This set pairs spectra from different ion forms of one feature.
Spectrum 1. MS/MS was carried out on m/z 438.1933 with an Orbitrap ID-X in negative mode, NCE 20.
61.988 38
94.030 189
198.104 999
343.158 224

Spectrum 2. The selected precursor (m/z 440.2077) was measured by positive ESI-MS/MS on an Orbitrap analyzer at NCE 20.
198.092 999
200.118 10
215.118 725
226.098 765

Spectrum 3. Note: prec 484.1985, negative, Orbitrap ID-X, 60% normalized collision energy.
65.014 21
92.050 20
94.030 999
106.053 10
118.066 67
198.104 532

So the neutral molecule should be 439.2006 from 438.1933 as [M-H]-, 439.2004 from 440.2077 as [M+H]+, 439.2003 from 484.1985 as [M+HCOO]-.
formula	C26H25N5O2
fragments	from the [M-H]- precursor, 198.104 C12H12N3-, 94.030 C5H4NO-
smiles	O=C(Nc1cc(C2CC2)nn1-c1ccccc1)NC(Cn1ccccc1=O)c1ccccc1
name	3-(3-cyclopropyl-1-phenyl-1H-pyrazol-5-yl)-1-[2-(2-oxo-1,2-dihydropyridin-1-yl)-1-phenylethyl]urea
